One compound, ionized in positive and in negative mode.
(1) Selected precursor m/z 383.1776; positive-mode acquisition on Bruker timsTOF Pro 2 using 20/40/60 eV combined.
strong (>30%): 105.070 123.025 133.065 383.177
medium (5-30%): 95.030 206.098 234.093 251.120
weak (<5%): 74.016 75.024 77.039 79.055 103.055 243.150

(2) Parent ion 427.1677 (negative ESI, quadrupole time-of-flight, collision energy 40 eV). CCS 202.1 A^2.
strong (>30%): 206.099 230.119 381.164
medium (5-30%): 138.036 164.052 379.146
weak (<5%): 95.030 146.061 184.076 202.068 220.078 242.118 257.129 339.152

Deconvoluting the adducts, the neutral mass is 382.1703 from 383.1776 as [M+H]+, 382.1695 from 427.1677 as [M+HCOO]-.
1. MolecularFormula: C22H23FN2O3
2. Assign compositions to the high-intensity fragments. from the [M+HCOO]- precursor, 381.164 C22H22FN2O3-, 230.119 C14H16NO2-, 206.099 C12H13FNO-, 164.052 C9H7FNO-, 138.036 C7H5FNO-
3. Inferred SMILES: O=C(NCc1ccc2c(c1)COC2)C1CCCN(C(=O)c2ccc(F)cc2)C1
